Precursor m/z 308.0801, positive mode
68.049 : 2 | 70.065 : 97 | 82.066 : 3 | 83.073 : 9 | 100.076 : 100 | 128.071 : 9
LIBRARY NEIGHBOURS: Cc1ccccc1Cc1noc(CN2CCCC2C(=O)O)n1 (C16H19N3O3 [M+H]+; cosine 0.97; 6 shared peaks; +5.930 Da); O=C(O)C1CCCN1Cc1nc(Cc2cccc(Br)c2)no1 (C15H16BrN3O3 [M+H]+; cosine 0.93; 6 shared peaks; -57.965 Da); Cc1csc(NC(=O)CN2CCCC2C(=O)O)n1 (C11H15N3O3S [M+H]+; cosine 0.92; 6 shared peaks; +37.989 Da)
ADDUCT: [M+H]+
FORMULA: C14H14ClN3O3
FRAGMENTS: 128.071 C6H10NO2+; 100.076 C5H10NO+; 83.073 C5H9N+; 70.065 C4H8N+
SMILES: C(c1nc(-c2cccc(Cl)c2)no1)N1CCCC1C(=O)O
INSTRUMENT: Bruker timsTOF Pro 2
COLLISION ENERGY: 60 eV
CCS: 174.5
